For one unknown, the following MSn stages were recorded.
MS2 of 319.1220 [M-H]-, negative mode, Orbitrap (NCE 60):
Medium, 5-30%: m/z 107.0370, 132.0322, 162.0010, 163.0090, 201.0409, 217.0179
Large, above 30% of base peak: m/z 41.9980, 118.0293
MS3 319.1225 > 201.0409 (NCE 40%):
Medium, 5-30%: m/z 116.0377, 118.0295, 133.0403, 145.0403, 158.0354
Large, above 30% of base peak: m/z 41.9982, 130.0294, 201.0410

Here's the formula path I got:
C15H19N4O2S- -(C6H14S)-> C9H5N4O2-
Write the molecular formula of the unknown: C15H20N4O2S
Output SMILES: CCCSc1n[nH]c(=O)nc1Nc1ccccc1OC(C)C
Which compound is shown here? 5-(2-isopropoxyanilino)-6-(propylsulfanyl)-1,2,4-triazin-3(2H)-one
